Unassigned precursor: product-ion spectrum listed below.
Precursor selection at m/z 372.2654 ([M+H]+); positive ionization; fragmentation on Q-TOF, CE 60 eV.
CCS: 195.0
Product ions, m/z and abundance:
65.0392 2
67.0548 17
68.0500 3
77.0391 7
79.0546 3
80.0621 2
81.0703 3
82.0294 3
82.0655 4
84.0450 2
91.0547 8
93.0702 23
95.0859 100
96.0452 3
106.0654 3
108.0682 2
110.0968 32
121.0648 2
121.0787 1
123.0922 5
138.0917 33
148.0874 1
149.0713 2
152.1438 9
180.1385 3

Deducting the [M+H]+ adduct from the precursor gives 372.2654 - 1.0073 = 371.2581 Da.
10 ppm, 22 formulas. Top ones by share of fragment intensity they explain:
C19H34FN3O3 -0.8 ppm, 95%
C22H33N3O2 +2.3 ppm, 96%
C15H30FN9O +6.4 ppm, 96%
Parsimony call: C22H33N3O2 (+2.3 ppm, RDBE 8) beats C15H30FN9O, which covers the fragments equally but needs more heteroatom kinds.
Peak-by-peak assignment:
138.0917 C8H12NO+, loss of C14H22N2O
110.0968 C7H12N+, loss of C15H22N2O2
95.0859 C7H11+, loss of C15H23N3O2
93.0702 C7H9+, loss of C15H25N3O2
67.0548 C5H7+, loss of C17H27N3O2
For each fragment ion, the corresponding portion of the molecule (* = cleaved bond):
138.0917 *C(=O)C1CC2CCC(C1)N2*
93.0702 *c1ccc(C)c(*)c1
So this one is N-[2-methyl-5-(2-methylpropanamido)phenyl]-8-(propan-2-yl)-8-azabicyclo[3.2.1]octane-3-carboxamide, C22H33N3O2, with SMILES Cc1ccc(NC(=O)C(C)C)cc1NC(=O)C1CC2CCC(C1)N2C(C)C.
